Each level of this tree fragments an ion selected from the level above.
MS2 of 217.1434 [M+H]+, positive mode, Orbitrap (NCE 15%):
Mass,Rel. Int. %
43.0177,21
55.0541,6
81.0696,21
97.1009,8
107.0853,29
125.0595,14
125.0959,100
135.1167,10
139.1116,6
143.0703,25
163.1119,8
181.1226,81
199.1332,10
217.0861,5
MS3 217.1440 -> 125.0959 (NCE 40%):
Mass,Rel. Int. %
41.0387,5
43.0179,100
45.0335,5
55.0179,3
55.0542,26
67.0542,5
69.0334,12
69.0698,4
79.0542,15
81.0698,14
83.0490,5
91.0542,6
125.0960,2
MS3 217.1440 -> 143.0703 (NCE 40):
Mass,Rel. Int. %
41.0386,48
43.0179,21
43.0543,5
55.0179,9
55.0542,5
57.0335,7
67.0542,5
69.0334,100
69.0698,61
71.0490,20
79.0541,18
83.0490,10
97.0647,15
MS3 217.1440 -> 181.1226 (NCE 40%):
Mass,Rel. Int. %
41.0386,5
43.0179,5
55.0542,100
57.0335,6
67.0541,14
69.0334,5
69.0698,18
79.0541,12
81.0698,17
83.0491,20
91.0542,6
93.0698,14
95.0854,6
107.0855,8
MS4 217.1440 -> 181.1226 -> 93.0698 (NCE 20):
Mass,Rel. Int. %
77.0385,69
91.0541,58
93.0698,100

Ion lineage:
C11H21O4+ -(C3H8O3)-> C8H13O+
C11H21O4+ -(C4H10O)-> C7H11O3+
C11H21O4+ -(H4O2)-> C11H17O2+ -(C4H8O2)-> C7H9+
Q: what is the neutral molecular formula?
C11H20O4
Which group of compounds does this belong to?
Organoheterocyclic compounds > Oxolanes
Output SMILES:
CCC(O)CC1CCC(C(C)C(=O)O)O1
What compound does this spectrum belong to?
Homononactinic acid
